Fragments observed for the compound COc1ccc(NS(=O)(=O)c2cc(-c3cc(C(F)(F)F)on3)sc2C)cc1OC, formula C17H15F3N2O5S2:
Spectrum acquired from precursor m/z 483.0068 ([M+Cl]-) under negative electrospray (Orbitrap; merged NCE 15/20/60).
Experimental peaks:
TALL, > 30 %: 136.0008 | MEDIUM, 5–30 %: 447.0300 [C17H14F3N2O5S2-]	65.9982 [C3NO-]
